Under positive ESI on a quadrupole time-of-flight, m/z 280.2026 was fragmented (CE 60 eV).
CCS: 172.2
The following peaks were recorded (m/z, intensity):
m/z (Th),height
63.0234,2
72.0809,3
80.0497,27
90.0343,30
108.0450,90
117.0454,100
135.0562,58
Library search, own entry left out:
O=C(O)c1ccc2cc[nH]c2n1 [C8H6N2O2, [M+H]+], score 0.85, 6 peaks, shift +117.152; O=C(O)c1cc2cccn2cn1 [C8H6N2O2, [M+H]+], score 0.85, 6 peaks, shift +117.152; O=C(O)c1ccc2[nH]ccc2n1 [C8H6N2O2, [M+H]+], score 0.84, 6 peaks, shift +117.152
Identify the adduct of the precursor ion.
[M+H]+
Calc. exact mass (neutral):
279.1947
Which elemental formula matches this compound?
C15H25N3O2
Rings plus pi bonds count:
5
Candidate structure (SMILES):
Cc1cc(O)nc(C(=O)NC(CC(C)C)CN(C)C)c1
